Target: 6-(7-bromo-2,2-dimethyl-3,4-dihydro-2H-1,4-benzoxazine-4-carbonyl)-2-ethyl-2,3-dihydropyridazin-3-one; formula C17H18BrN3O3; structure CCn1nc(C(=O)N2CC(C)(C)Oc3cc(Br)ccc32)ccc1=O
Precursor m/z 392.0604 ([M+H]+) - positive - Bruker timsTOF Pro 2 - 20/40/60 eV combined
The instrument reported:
High, 30-100%: m/z 392.0608
Mid, 5-30%: m/z 95.0244, 123.0191, 151.0505, 160.0762, 197.9553, 241.0100, 242.0176, 285.1107, 364.0294
Low, 0-5%: m/z 95.0131, 146.0605, 162.0915, 213.9503, 240.0028, 284.1036, 291.9721, 346.0189
